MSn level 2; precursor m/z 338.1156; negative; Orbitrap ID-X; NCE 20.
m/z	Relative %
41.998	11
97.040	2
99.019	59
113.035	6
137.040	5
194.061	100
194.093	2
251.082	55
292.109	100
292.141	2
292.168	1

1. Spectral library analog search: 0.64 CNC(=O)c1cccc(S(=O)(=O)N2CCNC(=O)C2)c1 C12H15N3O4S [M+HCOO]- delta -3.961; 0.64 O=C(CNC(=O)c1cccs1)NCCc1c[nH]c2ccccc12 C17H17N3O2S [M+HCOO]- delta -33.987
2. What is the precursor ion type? [M+HCOO]-
3. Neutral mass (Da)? 293.1176
4. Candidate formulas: C14H16FN3O3 (-0.6 ppm), C16H20ClNO2 (-2.9 ppm), C9H19F4N3OS (-3.7 ppm), C9H16F5N3O2 (+3.9 ppm); 15 CHNOPSFCl formulas within 5 ppm
5. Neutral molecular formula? C14H16FN3O3
6. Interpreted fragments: 41.998 CNO-
7. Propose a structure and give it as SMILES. Cc1nocc1NC(=O)NCC(C)(O)c1ccc(F)cc1
